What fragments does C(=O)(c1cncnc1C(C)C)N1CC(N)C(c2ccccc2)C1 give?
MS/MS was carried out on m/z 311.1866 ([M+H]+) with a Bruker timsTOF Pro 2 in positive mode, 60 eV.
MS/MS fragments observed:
ms2 <- data.frame(mz = c(77.0390, 94.0655, 104.0498, 121.0766, 128.0623, 129.0699, 131.0605, 149.0713),
  intensity = c(711, 814, 579, 692, 641, 732, 999, 346))
